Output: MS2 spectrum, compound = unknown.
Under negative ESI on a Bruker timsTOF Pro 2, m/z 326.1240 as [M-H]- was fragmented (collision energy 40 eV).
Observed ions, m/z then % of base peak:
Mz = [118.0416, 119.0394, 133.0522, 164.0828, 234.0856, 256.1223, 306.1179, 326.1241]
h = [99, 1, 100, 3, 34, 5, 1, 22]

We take [M-H]-, so the intact neutral weighs 326.1240 + 1.0073 = 327.1313 Da.
Elemental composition C14H16F3N5O (+1.8 ppm, RDBE 8), picked from 40 formulas within 10 ppm.
Fragment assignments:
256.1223 C13H14N5O-, loss of CHF3
133.0522 C6H5N4-, loss of C8H10F3NO
Portions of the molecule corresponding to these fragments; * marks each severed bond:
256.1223 *CN1CCC(C(=O)Nc2nnc3ccccn23)CC1
133.0522 *Nc1nnc2ccccn12
So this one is N-{[1,2,4]triazolo[4,3-a]pyridin-3-yl}-1-(2,2,2-trifluoroethyl)piperidine-4-carboxamide, C14H16F3N5O, with SMILES c1(NC(=O)C2CCN(CC(F)(F)F)CC2)nnc2ccccn12.
